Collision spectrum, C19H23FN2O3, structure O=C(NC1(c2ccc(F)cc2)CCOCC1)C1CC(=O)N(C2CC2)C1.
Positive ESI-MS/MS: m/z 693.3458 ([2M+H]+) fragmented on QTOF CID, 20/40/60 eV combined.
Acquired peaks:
109.0454|41,169.0983|686,347.1770|1000
